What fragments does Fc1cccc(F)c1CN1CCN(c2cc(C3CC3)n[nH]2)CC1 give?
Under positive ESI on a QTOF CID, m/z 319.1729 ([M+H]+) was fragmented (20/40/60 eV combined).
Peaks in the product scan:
80.050:5 96.056:3 108.060:6 122.073:5 123.080:10 124.087:10 127.036:20 136.087:32 149.093:5 150.103:70 170.078:3 177.114:29 190.121:3 191.129:4 192.137:7 319.173:100
